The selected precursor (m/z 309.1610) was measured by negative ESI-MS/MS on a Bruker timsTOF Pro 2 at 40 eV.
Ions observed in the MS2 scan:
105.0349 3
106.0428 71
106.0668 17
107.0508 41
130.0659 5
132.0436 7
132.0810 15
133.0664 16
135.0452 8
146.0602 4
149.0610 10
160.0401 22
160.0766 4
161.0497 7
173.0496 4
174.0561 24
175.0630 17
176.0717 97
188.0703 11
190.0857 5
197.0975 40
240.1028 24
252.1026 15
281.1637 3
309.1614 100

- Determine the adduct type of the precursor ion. [M-H]-
- Suggest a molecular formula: C19H22N2O2
- Canonical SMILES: Cc1cccc(N2CCN(C(=O)c3ccc(C)c(O)c3)CC2)c1
